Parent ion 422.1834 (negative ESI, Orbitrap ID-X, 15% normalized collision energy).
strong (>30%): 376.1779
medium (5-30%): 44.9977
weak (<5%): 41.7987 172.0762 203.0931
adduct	[M+HCOO]-
formula	C21H23N5O2
groups	amide; lactam; benzene ring; pyridine; pyrazole
smiles	Cc1nc2c(cc1C(=O)NC(C)c1ccc3c(c1)CCC(=O)N3)c(C)nn2C
